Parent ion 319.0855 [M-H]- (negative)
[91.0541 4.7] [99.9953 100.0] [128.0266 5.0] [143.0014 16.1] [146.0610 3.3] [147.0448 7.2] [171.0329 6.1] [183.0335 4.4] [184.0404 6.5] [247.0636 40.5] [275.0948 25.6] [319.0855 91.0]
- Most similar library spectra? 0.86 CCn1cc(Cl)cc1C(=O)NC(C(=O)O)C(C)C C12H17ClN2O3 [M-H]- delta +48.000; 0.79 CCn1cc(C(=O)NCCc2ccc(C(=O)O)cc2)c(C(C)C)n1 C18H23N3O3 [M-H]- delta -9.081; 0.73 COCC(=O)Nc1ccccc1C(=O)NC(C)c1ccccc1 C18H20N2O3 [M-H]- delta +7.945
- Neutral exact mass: 320.0928
- Formulas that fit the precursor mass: C16H17ClN2O3 (0.0 ppm), C13H20O7S (-0.6 ppm), C12H10F2N8O (-5.6 ppm), C17H20O2S2 (+7.2 ppm), C11H13N8O2P (+9.0 ppm); 76 CHNOPSFCl formulas within 10 ppm
- Give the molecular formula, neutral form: C16H17ClN2O3
- Double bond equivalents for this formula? 9
- Connectivity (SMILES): c1(C(=O)NC(Cc2ccccc2)C(=O)O)cc(Cl)cn1CC
- Instrument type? Bruker timsTOF Pro 2
- CE: stepped 20/40/60 eV
- CCS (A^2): 187.2
